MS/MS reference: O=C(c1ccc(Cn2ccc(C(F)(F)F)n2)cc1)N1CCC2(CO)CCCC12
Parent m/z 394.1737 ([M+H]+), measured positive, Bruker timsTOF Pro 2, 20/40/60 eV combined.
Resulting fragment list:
Tall (>30%):
253.059 [C12H8F3N2O+]; 394.175 [C20H23F3N3O2+]
Medium (5-30%):
89.039 [C7H5+]; 91.055; 105.034; 147.017 [C5H2F3N2+]; 155.061; 205.057 [C11H7F2N2+]; 225.063 [C11H8F3N2+]; 230.154 [C15H20NO+]; 258.149 [C16H20NO2+]
Short (<5%):
77.039 [C6H5+]
